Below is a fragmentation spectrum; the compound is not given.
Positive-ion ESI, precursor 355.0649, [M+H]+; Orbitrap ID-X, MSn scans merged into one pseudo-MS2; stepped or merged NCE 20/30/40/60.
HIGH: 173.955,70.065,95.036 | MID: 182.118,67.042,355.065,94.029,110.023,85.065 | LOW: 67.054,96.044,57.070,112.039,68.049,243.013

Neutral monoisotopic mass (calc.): 354.0579. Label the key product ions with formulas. 182.118 C10H16NO2+; 173.955 C5H5BrNO+; 110.023 C5H4NO2+; 95.036 C5H5NO+; 94.029 C5H4NO+; 85.065 C5H9O+; 70.065 C4H8N+; 67.042 C4H5N+. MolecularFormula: C15H19BrN2O3. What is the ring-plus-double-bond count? 7. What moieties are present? amide, pyridine, pyrrolidine, aryl bromide. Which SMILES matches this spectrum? O=C(C1CCOCC1)N1CCC(Oc2ccncc2Br)C1.
